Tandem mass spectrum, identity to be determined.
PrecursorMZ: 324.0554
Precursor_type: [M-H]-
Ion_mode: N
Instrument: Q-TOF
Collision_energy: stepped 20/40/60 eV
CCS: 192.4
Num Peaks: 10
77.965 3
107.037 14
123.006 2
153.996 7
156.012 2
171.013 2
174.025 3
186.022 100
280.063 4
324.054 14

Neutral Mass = 325.0620
Precursor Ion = C14H14NO6S-
Fragments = 280.063 C13H14NO4S-; 186.022 C7H8NO3S-; 153.996 C6H4NO2S-; 77.965 NO2S-
Formula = C14H15NO6S
Groups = carboxylic acid; methoxy; sulfonamide; benzene ring; furan
Smiles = c1(S(=O)(=O)NCc2ccoc2C)cc(C(=O)O)ccc1OC
